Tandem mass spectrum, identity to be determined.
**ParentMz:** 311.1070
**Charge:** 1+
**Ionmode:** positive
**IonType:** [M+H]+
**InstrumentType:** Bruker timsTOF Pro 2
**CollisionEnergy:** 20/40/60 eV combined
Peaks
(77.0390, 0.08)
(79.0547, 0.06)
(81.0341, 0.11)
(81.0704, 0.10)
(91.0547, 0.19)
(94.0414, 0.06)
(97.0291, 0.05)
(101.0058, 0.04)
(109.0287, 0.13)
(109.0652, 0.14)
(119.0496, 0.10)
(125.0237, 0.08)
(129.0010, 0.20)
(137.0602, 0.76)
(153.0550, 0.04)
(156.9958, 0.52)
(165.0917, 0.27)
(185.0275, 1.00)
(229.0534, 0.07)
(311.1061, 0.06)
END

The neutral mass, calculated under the [M+H]+ assumption, is 311.1070 - 1.0073 = 310.0997 Da.
56 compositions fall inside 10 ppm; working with C14H18N2O4S (+3.2 ppm; RDBE 7).
The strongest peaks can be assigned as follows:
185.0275 C8H9O3S+, loss of C6H10N2O
165.0917 C10H13O2+, loss of C4H6N2O2S
137.0602 C8H9O2+, loss of C6H10N2O2S
119.0496 C8H7O+, loss of C6H12N2O3S
109.0652 C7H9O+, loss of C7H10N2O3S
91.0547 C7H7+, loss of C7H12N2O4S
77.0390 C6H5+, loss of C8H14N2O4S; phenyl
These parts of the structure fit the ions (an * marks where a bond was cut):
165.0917 *c1cc(OCC)ccc1OCC
Structure: CCOc1ccc(OCC)c(S(=O)(=O)n2ccc(C)n2)c1 (C14H18N2O4S).
